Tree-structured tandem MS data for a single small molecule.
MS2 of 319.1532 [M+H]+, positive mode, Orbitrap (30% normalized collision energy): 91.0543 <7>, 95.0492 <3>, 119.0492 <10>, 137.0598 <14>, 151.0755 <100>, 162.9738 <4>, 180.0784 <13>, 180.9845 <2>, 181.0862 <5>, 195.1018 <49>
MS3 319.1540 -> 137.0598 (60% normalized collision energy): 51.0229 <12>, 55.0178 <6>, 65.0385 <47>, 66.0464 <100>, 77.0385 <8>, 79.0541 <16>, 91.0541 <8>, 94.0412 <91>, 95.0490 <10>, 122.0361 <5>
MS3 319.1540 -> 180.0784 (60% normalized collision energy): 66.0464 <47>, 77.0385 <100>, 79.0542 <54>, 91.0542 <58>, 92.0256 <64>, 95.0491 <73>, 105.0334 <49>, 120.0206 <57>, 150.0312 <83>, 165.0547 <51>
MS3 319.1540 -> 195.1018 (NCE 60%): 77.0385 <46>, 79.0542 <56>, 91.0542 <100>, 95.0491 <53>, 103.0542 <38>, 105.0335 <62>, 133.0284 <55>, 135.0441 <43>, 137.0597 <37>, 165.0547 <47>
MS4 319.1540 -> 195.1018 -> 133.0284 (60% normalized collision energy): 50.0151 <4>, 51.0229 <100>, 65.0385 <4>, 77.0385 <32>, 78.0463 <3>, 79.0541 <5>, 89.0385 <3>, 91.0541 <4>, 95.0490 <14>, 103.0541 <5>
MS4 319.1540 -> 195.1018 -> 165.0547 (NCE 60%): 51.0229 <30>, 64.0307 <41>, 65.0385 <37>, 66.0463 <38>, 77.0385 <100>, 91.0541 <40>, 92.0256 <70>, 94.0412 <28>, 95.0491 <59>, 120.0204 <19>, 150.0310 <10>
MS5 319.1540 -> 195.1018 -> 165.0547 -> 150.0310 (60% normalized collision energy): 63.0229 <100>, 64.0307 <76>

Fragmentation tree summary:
C18H23O5+ -(C10H14O3)-> C8H9O2+
C18H23O5+ -(C8H11O2)-> C10H12O3+
C18H23O5+ -(C7H8O2)-> C11H15O3+ -(C3H10O)-> C8H5O2+
C18H23O5+ -(C7H8O2)-> C11H15O3+ -(C2H6)-> C9H9O3+ -(CH3)-> C8H6O3+
{"formula": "C18H22O5", "np_class": "Shikimates and Phenylpropanoids / Stilbenoids", "smiles": "COc1ccc(CCc2cc(OC)c(OC)c(OC)c2)cc1O", "name": "Erianin", "main_genus": "Dendrobium"}
